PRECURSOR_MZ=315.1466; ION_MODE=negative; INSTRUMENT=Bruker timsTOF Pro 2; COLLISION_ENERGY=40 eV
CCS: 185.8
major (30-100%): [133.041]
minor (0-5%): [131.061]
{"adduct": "[M-H]-", "formula": "C16H20N4O3", "smiles": "CCC(C)c1cc(C(=O)Nc2cccc(NC(=O)NC)c2)on1"}
